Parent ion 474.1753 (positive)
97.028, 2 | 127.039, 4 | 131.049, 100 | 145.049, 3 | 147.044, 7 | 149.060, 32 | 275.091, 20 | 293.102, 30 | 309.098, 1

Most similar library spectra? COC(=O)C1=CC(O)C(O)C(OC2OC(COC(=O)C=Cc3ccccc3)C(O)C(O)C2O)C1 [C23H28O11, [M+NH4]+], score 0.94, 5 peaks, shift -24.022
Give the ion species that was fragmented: [M+NH4]+
Anyone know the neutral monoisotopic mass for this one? 456.1420
Formula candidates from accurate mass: C24H24O9 (-1.2 ppm), C16H29Cl2F3N2O5 (+2.0 ppm), C28H25ClN2S (-2.7 ppm), C25H28O4S2 (-3.1 ppm), C22H23F3O7 (+4.1 ppm); 160 CHNOPSFCl formulas within 5 ppm
Suggest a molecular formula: C24H24O9
What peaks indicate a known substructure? 147.044 = coumaroyl acylium
Chemical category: Cinnamic acids and derivatives / Cinnamic acid esters
Substance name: 1-O-Cinnamoyl-6-O-p-coumaroyl-b-D-glucopyranose
Give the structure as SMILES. O=C(C=Cc1ccc(O)cc1)OCC1OC(OC(=O)C=Cc2ccccc2)C(O)C(O)C1O
Instrument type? Orbitrap ID-X
CE: NCE 20%
